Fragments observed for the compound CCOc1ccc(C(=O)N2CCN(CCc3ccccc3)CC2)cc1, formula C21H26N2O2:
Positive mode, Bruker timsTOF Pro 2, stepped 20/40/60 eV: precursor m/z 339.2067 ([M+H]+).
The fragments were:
65.039 31
93.034 190
121.029 873
149.060 999
339.207 256
Collision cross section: 190.4
